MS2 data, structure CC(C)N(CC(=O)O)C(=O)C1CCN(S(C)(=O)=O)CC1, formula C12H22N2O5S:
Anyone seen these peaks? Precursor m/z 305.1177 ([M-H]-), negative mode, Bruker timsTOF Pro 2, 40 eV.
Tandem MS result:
Abundant (> 30 %) at m/z 78.9862 [CH3O2S-] 93.9970 [CH4NO2S-] 116.0719 [C5H10NO2-].
Less abundant (5–30 %) at m/z 63.9635 [O2S-] 78.9734 [HNO2S-] 120.0122 [C3H6NO2S-] 154.1234 [C9H16NO-] 162.0594 [C6H12NO2S-].
Low abundance (≤ 5 %) at m/z 96.0454 [C5H6NO-] 138.0913 [C8H12NO-].
Collision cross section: 173.6
